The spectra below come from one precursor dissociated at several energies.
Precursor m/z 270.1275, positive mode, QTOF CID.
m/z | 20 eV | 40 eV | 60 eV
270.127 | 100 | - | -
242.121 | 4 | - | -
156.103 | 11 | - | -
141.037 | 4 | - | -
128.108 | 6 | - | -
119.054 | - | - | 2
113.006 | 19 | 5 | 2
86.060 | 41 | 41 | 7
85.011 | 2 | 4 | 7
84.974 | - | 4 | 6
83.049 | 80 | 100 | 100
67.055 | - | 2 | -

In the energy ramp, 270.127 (C12H20N3O2S+) starts as the base peak and 83.049 (C5H7O+) ends as it.
1. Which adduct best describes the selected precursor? [M+H]+
2. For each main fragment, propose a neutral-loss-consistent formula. 156.103 C8H14NO2+, 86.060 C4H8NO+, 83.049 C5H7O+
3. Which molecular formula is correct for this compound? C12H19N3O2S
4. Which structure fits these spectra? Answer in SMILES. CCc1nnsc1C(=O)N(CC)CC1CCOC1
